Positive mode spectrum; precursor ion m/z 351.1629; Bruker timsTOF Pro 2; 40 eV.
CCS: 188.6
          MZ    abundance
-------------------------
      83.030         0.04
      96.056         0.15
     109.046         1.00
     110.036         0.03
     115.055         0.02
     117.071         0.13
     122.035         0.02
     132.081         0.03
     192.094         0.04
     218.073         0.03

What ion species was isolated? [M+H]+. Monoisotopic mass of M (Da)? 350.1543. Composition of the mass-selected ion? C20H20FN4O+. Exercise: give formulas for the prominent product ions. 192.094 C10H11FN3+, 109.046 C7H6F+. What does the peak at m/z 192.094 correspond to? C10H11FN3+. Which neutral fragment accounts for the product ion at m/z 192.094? C10H9NO. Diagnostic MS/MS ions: 109.046 = fluorobenzyl. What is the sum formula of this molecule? C20H19FN4O. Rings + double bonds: 13. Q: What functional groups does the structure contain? urea, benzene ring, pyrazole, aryl fluoride. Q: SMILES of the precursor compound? O=C(Nc1ccnn1Cc1ccc(F)cc1)NC1Cc2ccccc2C1.
